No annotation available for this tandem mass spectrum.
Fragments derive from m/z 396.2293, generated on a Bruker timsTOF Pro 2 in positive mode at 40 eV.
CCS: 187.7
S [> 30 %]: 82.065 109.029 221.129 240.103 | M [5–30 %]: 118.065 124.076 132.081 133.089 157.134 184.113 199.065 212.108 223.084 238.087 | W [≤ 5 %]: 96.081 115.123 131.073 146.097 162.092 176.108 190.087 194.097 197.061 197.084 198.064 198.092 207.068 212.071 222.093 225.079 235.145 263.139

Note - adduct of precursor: [M+H]+. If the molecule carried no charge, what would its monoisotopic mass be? 395.2209. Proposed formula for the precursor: C23H30N3O3+. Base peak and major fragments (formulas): 240.103 C15H14NO2+; 221.129 C12H17N2O2+; 212.108 C14H14NO+; 109.029 C6H5O2+; 82.065 C5H8N+. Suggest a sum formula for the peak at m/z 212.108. C14H14NO+. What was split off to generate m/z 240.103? C8H16N2O. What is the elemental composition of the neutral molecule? C23H29N3O3. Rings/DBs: 11. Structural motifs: amide; aniline nitrogen; benzene ring; pyrrolidine; furan. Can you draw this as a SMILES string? CC(=O)N1CCC(CN(C)C(=O)c2ccoc2CN2c3ccccc3CC2C)C1.
